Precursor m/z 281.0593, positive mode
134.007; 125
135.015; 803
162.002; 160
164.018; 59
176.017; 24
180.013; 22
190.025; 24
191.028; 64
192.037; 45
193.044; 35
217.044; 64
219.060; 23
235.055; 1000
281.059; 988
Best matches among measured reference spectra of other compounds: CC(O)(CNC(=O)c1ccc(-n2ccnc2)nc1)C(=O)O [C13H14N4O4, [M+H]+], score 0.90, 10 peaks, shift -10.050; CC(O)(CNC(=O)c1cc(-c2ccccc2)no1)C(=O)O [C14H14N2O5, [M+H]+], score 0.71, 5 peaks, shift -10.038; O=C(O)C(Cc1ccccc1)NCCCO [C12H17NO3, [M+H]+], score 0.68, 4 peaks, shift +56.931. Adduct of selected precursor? [M+H]+. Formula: C12H12N2O4S. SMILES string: CC(O)(CNC(=O)c1cnc2ccsc2c1)C(=O)O. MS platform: Bruker timsTOF Pro 2. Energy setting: 20/40/60 eV combined. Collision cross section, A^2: 165.3.
